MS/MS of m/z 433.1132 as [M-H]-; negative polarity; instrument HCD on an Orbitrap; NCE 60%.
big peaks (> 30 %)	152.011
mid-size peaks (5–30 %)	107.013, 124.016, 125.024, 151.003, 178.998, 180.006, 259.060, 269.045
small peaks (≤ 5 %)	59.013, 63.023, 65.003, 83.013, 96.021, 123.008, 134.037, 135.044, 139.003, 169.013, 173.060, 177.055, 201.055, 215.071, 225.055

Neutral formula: C21H22O10
Best-matching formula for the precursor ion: C21H21O10-
NP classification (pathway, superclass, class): Shikimates and Phenylpropanoids / Flavonoids
Elucidated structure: CC1OC(OC2C(=O)c3c(O)cc(O)cc3OC2c2ccc(O)cc2)C(O)C(O)C1O
Name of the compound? Isoengeletin
What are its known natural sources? Vitis vinifera, Smilax glabra, Smilax china, Engelhardia roxburghiana and 1 more
